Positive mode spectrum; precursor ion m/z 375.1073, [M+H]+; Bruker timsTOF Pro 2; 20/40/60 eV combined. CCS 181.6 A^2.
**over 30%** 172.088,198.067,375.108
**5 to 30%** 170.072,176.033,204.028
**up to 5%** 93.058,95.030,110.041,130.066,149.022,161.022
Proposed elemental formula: C18H13F3N4O2. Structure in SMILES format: O=C(Nc1cccc(OC(F)(F)F)c1)c1ccc(Nc2ncccn2)cc1. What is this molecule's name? 4-[(pyrimidin-2-yl)amino]-N-[3-(trifluoromethoxy)phenyl]benzamide.
